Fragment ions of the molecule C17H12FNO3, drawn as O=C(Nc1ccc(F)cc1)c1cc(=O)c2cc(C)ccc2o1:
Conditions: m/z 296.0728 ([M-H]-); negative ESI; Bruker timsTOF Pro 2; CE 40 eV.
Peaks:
High at m/z 159.0454 [C10H7O2-].
Mid at m/z 115.0547 [C9H7-]	158.0367 [C10H6O2-].
Low at m/z 91.0553.
CCS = 170.7
